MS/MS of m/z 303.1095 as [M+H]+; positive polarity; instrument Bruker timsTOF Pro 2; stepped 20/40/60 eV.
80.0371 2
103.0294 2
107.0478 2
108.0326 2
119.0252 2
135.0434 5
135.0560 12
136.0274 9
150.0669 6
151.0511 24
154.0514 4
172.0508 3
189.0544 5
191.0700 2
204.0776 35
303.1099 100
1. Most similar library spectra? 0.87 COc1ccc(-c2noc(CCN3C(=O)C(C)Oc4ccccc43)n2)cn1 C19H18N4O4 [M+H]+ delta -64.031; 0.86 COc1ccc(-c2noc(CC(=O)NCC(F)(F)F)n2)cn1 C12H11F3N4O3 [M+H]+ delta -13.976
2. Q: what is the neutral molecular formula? C14H14N4O4
3. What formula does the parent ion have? C14H15N4O4+
4. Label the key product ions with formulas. 204.0776 C10H10N3O2+; 151.0511 C7H7N2O2+; 136.0274 C6H4N2O2+
5. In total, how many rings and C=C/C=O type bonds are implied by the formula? 10
6. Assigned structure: COc1ccc(-c2noc(CCN3C(=O)CCC3=O)n2)cn1
